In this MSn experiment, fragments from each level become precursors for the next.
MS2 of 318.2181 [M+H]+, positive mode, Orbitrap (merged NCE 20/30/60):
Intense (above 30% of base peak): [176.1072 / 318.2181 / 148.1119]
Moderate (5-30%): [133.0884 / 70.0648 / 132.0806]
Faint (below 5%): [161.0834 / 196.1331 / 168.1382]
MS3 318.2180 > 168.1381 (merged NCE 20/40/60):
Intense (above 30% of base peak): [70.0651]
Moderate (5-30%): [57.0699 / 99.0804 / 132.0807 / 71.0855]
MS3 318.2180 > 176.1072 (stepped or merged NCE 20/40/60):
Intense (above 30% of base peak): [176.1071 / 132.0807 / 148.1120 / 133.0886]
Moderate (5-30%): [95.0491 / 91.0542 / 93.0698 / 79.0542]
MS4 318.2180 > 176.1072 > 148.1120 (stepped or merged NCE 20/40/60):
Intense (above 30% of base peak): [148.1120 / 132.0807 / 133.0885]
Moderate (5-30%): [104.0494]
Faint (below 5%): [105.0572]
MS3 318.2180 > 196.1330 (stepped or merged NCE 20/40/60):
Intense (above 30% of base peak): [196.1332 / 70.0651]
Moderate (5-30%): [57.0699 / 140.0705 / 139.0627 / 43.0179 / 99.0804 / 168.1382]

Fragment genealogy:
C18H28N3O2+ -(C7H14N2O)-> C11H14NO+ -(CO)-> C10H14N+
- Composition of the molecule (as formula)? C18H27N3O2
- Proposed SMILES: CCc1nc(C(C)C)ccc1C(=O)N1CCCN(C(C)=O)CC1
